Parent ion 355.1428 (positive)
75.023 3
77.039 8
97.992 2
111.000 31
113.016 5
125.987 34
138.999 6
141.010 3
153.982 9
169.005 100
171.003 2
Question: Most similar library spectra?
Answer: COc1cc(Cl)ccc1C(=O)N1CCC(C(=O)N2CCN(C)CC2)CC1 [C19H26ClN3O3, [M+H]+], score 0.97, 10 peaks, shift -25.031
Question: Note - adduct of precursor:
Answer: [M+H]+
Question: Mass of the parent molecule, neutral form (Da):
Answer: 354.1346
Question: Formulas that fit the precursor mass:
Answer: C10H23ClN8O2S (+0.6 ppm), C17H23ClN2O4 (+2.5 ppm), C18H26O3S2 (+9.0 ppm); 76 CHNOPSFCl formulas within 10 ppm
Question: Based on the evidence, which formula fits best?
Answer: C17H23ClN2O4
Question: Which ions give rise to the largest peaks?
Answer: 169.005 C8H6ClO2+; 153.982 C7H3ClO2+; 125.987 C6H3ClO+; 113.016 C6H6Cl+; 111.000 C6H4Cl+; 77.039 C6H5+
Question: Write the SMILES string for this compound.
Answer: COc1cc(Cl)ccc1C(=O)N1CCCC(N(C)CC(=O)O)CC1
Question: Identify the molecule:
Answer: 2-{[1-(4-chloro-2-methoxybenzoyl)azepan-4-yl](methyl)amino}acetic acid
Question: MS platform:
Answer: Bruker timsTOF Pro 2
Question: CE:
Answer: 60 eV
Question: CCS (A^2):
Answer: 180.3
